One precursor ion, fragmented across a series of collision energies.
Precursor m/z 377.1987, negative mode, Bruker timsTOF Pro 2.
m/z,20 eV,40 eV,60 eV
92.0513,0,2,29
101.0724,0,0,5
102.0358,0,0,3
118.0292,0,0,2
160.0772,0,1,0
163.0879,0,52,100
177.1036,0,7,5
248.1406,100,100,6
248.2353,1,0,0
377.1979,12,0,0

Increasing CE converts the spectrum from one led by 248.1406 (C13H18N3O2-) to one led by 163.0879 (C9H11N2O-).
Adduct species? [M-H]-. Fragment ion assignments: 248.1406 C13H18N3O2-; 163.0879 C9H11N2O-; 92.0513 C6H6N-. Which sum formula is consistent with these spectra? C22H26N4O2. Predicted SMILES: CCNC(=O)c1cccc(NC(=O)CN(CC)Cc2ccc3[nH]ccc3c2)c1.
